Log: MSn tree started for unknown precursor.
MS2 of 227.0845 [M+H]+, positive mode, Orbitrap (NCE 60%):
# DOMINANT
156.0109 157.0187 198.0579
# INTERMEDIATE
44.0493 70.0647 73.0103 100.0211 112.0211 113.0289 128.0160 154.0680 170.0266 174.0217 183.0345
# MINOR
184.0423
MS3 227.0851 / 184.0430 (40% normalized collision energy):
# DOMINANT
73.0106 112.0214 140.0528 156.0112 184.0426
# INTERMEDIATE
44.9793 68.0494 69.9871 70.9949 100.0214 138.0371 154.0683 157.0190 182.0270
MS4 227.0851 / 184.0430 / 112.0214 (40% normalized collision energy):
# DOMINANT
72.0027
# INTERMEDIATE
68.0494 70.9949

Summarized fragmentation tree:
C10H15N2O2S+, minus C2H5N gives C8H10NO2S+, minus C3H4O2 gives C5H6NS+
{"formula": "C10H14N2O2S", "smiles": "Cc1nc(C2CCCNC2)sc1C(=O)O"}
